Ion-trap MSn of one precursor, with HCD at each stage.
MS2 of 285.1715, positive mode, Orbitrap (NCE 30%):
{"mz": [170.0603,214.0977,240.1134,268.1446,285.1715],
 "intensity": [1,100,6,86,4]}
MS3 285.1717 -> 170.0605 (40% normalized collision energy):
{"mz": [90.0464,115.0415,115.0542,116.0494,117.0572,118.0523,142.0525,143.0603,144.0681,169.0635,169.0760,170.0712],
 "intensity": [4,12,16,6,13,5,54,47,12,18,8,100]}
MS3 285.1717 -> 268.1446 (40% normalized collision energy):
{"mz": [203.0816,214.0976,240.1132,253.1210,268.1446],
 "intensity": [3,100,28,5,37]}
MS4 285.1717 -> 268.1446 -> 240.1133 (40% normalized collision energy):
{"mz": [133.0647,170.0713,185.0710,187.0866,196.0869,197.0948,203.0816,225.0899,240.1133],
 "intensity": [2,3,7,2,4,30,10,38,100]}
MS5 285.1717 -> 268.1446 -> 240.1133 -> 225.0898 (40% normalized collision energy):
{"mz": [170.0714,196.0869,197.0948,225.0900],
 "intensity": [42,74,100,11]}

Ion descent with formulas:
C16H21N4O+ -(C5H13N3)-> C11H8NO+
C16H21N4O+ -(H3N)-> C16H18N3O+ -(C2H4)-> C14H14N3O+ -(CH3)-> C13H11N3O+
{"adduct": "[M+H]+", "formula": "C16H20N4O", "smiles": "COc1ccc(-c2ccnc(N3CCC(N)CC3)n2)cc1"}
